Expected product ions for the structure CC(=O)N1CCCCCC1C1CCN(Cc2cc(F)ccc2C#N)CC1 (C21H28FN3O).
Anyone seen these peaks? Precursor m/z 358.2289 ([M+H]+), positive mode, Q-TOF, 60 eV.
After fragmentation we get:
{m/z=81.0698; ab=66; assignment=C6H9+ / m/z=82.0650; ab=154; assignment=C5H8N+ / m/z=95.0855; ab=57; assignment=C7H11+ / m/z=98.0966; ab=165; assignment=C6H12N+ / m/z=107.0294; ab=66; assignment=C7H4F+ / m/z=134.0404; ab=999; assignment=C8H5FN+ / m/z=136.0556; ab=97; assignment=C8H7FN+ / m/z=163.0673; ab=207; assignment=C9H8FN2+}
